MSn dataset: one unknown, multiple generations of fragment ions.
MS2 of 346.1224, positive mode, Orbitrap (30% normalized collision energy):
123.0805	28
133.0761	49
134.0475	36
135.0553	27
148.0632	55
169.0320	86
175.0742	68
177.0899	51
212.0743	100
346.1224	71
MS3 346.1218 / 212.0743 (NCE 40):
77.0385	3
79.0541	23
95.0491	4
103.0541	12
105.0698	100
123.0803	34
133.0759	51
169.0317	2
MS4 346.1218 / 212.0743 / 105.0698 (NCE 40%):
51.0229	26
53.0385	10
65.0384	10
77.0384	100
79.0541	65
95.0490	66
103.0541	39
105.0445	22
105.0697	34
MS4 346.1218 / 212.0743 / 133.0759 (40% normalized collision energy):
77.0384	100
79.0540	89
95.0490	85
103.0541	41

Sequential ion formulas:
C17H20N3O3S+, minus C7H6N2O gives C10H14NO2S+, minus C2H5NO2S gives C8H9+
adduct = [M+H]+
formula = C17H19N3O3S
smiles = c1ccoc1-c1cnn(CCNS(=O)(=O)c2ccc(C)c(C)c2)c1
